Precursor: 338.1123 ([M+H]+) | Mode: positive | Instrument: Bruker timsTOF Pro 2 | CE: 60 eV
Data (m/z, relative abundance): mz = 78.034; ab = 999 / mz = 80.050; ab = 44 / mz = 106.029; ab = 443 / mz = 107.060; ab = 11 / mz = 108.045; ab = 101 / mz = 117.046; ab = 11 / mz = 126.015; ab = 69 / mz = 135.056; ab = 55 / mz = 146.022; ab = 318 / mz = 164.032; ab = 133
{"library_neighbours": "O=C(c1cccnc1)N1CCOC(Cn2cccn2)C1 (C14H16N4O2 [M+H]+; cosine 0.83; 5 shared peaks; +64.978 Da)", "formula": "C16H14F3N3O2", "precursor_ion": "C16H15F3N3O2+", "fragments": "146.022 C6H3F3N+; 106.029 C6H4NO+; 78.034 C5H4N+", "smiles": "O=C(c1cccnc1)N1CCC(Oc2ccc(C(F)(F)F)cn2)C1"}
